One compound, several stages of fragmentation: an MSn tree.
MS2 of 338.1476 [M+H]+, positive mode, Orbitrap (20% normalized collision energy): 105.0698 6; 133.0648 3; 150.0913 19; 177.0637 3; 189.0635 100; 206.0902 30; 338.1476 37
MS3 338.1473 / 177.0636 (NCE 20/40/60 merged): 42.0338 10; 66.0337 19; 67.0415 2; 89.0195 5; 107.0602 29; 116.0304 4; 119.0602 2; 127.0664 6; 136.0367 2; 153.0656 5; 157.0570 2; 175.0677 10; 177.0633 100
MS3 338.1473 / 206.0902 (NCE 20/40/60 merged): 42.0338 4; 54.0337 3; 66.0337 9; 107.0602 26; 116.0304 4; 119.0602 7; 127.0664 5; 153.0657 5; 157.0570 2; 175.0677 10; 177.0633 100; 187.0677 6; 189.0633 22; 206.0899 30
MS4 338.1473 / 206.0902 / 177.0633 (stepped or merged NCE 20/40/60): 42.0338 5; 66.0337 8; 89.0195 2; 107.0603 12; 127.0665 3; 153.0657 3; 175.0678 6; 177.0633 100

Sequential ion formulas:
C17H19F3N3O+, minus C10H11NO gives C7H8F3N2+
C17H19F3N3O+, minus C9H8O gives C8H11F3N3+, minus CH3N gives C7H8F3N2+
Q: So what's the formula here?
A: C17H18F3N3O
Q: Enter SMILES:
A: Cc1cc(C(F)(F)F)nc(CCNC(=O)CCc2ccccc2)n1
